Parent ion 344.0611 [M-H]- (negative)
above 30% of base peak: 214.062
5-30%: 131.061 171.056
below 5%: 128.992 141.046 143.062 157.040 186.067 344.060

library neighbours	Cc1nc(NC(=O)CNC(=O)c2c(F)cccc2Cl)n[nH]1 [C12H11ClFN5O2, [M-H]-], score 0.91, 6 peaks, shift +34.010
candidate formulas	C17H13ClFN3O2 (+1.0 ppm), C16H13FN3O3P (+1.5 ppm), C15H18ClFNO3P (-3.8 ppm), C15H17F2NO2S2 (+4.3 ppm); 90 CHNOPSFCl formulas within 10 ppm
formula	C17H13ClFN3O2
fragments	214.062 C11H8N3O2-, 171.056 C10H7N2O-, 131.061 C8H7N2-
smiles	O=C(CNC(=O)c1c(F)cccc1Cl)Nc1cccc2[nH]ccc12
name	2-[(2-chloro-6-fluorophenyl)formamido]-N-(1H-indol-4-yl)acetamide
instrument	Bruker timsTOF Pro 2
collision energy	stepped 20/40/60 eV
ccs	179.0
